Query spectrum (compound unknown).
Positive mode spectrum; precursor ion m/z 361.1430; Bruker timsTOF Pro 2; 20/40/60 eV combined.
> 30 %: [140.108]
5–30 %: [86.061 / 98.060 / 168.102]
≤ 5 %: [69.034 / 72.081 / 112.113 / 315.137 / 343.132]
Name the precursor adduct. [M+H]+
Composition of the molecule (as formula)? C18H21ClN4O2
Structure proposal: CC(C)C(C(=O)Nc1ccn(-c2ccccc2Cl)n1)N1CCCC1=O
